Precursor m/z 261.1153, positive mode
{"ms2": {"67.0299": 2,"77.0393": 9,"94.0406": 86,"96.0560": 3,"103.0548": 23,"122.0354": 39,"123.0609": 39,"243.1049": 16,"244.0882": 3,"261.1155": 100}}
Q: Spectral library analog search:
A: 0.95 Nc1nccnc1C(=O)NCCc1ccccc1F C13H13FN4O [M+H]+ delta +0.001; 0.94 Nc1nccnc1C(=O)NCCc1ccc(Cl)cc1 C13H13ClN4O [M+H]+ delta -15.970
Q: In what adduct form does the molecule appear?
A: [M+H]+
Q: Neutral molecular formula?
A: C13H13FN4O
Q: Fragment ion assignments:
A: 244.0882 C13H11FN3O+; 243.1049 C13H12FN4+; 123.0609 C8H8F+; 122.0354 C5H4N3O+
Q: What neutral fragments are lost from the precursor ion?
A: H3N (ammonia) to 244.0882; H2O (water) to 243.1049
Q: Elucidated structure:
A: Nc1nccnc1C(=O)NCCc1cccc(F)c1
Q: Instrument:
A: Bruker timsTOF Pro 2
Q: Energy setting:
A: stepped 20/40/60 eV
